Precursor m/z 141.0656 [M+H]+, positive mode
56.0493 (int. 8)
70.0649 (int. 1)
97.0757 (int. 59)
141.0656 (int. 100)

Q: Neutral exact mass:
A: 140.0586
Q: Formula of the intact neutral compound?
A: C6H8N2O2
Q: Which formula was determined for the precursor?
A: C6H9N2O2+
Q: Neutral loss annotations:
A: CO2 (carbon dioxide) to 97.0757
Q: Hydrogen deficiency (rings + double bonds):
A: 4
Q: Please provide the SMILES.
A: Cc1n[nH]c(C)c1C(=O)O
Q: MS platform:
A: Orbitrap ID-X
Q: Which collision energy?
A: 20% (normalized)
